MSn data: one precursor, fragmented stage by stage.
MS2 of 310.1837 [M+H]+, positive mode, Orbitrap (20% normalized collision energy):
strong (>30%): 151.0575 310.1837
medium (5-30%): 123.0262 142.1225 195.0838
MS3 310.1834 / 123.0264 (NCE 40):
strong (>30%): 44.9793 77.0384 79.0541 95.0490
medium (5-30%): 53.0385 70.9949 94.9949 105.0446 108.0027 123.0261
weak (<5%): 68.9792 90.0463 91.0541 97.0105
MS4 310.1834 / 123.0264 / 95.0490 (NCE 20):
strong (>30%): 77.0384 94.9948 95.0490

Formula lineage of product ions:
C17H28NO2S+, minus C10H21NO2 gives C7H7S+
Chemical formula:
C17H27NO2S
Output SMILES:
Cc1ccc(SCCOCCN2CC(C)OC(C)C2)cc1
